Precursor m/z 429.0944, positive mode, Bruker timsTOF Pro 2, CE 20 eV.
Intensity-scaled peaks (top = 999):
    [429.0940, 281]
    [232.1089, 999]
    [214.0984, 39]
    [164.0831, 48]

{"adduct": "[M+H]+", "candidate_formulas": "C19H14F2N6O2S (+1.0 ppm), C18H16ClF3N4O3 (+1.9 ppm), C11H27ClFN4O4PS2 (-3.0 ppm), C17H22ClN4O3PS (+7.6 ppm); 303 CHNOPSFCl formulas within 10 ppm", "formula": "C18H16ClF3N4O3", "precursor_ion": "C18H17ClF3N4O3+", "smiles": "O=C(NCCOc1ncc(C(F)(F)F)cc1Cl)c1ccnc(NC(=O)C2CC2)c1"}
